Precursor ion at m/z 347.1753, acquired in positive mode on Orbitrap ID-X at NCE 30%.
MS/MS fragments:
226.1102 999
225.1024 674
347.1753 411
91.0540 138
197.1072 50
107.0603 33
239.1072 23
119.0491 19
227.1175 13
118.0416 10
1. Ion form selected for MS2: [M+H]+
2. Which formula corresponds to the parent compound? C22H22N2O2
3. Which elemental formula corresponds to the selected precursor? C22H23N2O2+
4. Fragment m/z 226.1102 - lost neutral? C8H9O
5. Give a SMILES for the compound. Cc1ccc(OCc2ccc(C(=O)NCc3cccnc3)cc2)cc1C
